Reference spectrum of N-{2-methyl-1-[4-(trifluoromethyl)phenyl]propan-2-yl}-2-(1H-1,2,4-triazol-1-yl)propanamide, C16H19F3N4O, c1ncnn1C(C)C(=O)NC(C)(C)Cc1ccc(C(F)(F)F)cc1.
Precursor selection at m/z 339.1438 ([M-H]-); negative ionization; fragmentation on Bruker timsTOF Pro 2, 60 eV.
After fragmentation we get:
mz <- c(68.0243, 89.0398, 117.0334, 119.0305, 139.0396, 141.0212, 159.0428, 190.0176, 214.0146, 242.0219, 257.0232)
intensity <- c(45, 100, 4, 28, 7, 6, 100, 29, 7, 8, 22)
ann <- c("C2H2N3-", "C7H5-", NA, "C8H4F-", NA, NA, "C8H6F3-", NA, NA, NA, NA)
CCS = 175.0
